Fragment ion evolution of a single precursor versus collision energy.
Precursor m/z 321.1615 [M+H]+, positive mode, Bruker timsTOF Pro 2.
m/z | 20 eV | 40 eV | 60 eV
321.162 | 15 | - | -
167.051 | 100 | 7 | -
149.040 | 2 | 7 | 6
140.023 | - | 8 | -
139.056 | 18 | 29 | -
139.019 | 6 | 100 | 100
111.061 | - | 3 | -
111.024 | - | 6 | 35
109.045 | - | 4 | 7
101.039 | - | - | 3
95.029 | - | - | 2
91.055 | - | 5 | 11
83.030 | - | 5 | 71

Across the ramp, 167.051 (C9H8FO2+) is the base peak at the low end and 139.019 (C7H4FO2+) at the high end.
1. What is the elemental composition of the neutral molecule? C17H21FN2O3
2. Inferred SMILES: CCOc1c(F)cccc1C(=O)N1CCCC2C(=O)N(C)CC21
3. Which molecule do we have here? (4aR,7aS)-1-(2-ethoxy-3-fluorobenzoyl)-6-methyl-octahydro-1H-pyrrolo[3,4-b]pyridin-5-one
